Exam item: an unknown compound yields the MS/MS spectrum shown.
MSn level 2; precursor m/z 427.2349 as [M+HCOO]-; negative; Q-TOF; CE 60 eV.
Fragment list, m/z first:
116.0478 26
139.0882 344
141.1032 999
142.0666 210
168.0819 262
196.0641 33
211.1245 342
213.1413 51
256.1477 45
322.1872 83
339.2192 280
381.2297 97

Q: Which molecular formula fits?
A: C22H30N4O2
Q: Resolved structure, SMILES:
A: CC(=O)NC1CCCN(C(=O)CN2CCC(c3c[nH]c4ccccc34)CC2)C1
